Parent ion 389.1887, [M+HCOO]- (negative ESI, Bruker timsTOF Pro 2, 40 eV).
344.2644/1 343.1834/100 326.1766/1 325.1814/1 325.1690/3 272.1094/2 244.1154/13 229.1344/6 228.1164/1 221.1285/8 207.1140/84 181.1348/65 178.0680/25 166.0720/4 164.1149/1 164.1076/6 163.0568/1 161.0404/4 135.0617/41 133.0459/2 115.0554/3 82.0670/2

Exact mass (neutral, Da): 344.1900. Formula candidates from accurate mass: C15H28F4N2S (-1.3 ppm), C20H25FN2O2 (+1.4 ppm), C18H24F4N2 (+8.5 ppm), C9H29N8O2PS (+9.6 ppm); 41 CHNOPSFCl formulas within 10 ppm. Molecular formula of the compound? C20H25FN2O2. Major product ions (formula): 343.1834 C20H24FN2O2-, 207.1140 C11H15N2O2-, 181.1348 C10H17N2O-. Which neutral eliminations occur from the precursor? CH2O2 (formic acid from the adduct) to 343.1834. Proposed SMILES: O=C(NC1(C(=O)NCC2CC2)CCCC1)C1CC1c1cccc(F)c1. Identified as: N-(cyclopropylmethyl)-1-[2-(3-fluorophenyl)cyclopropaneamido]cyclopentane-1-carboxamide.
